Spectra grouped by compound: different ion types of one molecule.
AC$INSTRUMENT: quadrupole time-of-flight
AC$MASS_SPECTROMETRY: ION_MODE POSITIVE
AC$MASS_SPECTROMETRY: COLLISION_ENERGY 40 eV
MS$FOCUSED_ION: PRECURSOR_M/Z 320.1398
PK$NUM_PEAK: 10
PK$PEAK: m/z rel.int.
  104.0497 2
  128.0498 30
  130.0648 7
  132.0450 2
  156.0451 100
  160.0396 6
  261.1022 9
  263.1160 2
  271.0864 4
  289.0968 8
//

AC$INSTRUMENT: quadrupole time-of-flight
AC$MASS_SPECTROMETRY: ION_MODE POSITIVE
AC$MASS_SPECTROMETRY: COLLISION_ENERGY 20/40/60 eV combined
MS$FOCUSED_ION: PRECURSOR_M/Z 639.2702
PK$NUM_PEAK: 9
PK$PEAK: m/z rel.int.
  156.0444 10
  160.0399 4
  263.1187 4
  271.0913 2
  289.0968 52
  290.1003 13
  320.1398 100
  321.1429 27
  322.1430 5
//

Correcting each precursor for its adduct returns 319.1325 from 320.1398 as [M+H]+, 319.1315 from 639.2702 as [2M+H]+.
- Formula: C19H17N3O2
- For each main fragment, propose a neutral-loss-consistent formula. from the [2M+H]+ precursor, 320.1398 C19H18N3O2+; 289.0968 C18H13N2O2+; 263.1187 C17H15N2O+; 160.0399 C9H6NO2+; 156.0444 C10H6NO+
- SMILES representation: CNC(=O)c1cccc(NC(=O)c2ccc3ncccc3c2)c1C
